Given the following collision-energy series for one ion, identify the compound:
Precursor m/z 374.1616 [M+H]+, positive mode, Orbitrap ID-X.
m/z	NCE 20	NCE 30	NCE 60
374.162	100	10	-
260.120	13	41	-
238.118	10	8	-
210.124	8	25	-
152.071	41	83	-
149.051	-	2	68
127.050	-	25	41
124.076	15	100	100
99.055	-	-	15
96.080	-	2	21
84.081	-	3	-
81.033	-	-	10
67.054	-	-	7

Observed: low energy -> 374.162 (C18H21FN5O3+) base peak; high energy -> 124.076 (C7H10NO+) base peak.
fragments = 260.120 C14H15FN3O+, 210.124 C10H16N3O2+, 152.071 C8H10NO2+, 149.051 C8H6FN2+, 127.050 C5H7N2O2+, 124.076 C7H10NO+, 99.055 C4H7N2O+, 96.080 C6H10N+
formula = C18H20FN5O3
smiles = O=C(CN1CCCC(c2nc(-c3ccc(F)cc3)no2)C1)N1CCNC1=O
